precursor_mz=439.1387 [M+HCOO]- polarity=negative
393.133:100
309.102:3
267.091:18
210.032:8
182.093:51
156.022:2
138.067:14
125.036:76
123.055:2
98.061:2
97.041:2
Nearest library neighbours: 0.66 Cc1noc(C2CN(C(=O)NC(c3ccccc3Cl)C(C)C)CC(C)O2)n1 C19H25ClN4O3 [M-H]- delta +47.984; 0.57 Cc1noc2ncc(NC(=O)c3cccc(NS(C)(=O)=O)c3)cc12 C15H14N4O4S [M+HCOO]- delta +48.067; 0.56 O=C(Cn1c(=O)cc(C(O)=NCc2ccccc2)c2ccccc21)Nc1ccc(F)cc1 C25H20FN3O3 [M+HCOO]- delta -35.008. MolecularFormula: C18H23ClN4O4. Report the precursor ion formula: C19H24ClN4O6-. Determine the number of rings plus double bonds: 9. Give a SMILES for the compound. CCOc1cc(Cl)ccc1CNC(=O)N1CC(C)OC(c2nc(C)no2)C1. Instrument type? Bruker timsTOF Pro 2. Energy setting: 20/40/60 eV combined. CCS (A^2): 210.4.
